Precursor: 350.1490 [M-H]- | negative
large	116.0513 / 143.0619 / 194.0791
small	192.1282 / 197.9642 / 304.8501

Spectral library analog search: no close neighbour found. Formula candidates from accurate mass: C14H26ClN3O5 (+0.5 ppm), C18H20F3N3O (+1.2 ppm), C18H23F2N3S (-5.1 ppm), C14H27Cl2N5O (-8.5 ppm), C8H24ClF2N9S (+8.8 ppm); 53 CHNOPSFCl formulas within 10 ppm. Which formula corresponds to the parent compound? C18H20F3N3O. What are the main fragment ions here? 143.0619 C9H7N2-. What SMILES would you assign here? O=C(NCc1ccc(-c2c[nH]cn2)cc1)C1CCC(C(F)(F)F)CC1. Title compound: N-{[4-(1H-imidazol-4-yl)phenyl]methyl}-4-(trifluoromethyl)cyclohexane-1-carboxamide. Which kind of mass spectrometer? Bruker timsTOF Pro 2. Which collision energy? 60 eV. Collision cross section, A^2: 207.2.
